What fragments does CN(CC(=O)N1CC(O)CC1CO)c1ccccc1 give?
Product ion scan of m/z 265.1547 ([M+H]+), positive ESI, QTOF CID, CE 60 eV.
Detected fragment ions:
<mz>77.0392 91.0558 93.0581 103.0551 104.0500 105.0578 118.0661 120.0815</mz>
<intensity>43 9 4 10 26 36 17 100</intensity>
<assignment>"C6H5+" "C7H7+" "C6H7N+" "C8H7+" "C7H6N+" "C7H7N+" "C8H8N+" "C8H10N+"</assignment>
CCS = 161.4
